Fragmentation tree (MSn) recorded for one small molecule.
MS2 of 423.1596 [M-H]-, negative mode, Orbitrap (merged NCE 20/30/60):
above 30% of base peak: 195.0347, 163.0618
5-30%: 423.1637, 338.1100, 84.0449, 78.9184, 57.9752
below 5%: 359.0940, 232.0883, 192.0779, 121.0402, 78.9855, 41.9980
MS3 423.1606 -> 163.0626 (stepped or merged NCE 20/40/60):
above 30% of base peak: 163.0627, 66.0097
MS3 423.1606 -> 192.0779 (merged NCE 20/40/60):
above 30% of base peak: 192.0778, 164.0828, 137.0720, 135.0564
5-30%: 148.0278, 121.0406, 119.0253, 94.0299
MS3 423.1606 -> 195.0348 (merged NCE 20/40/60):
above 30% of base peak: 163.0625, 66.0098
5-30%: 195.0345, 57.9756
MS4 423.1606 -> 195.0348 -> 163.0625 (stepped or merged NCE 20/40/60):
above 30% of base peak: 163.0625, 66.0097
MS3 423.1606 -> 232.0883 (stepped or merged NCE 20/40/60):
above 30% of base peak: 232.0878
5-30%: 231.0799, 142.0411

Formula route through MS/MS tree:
C21H23N6O2S- -(C14H16N2O)-> C7H7N4OS- -(S)-> C7H7N4O-
Question: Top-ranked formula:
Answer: C21H24N6O2S
Question: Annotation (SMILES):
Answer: O=C(NCCc1c[nH]c2ccccc12)C1CCCN1c1nnc(N2CCCC2=O)s1
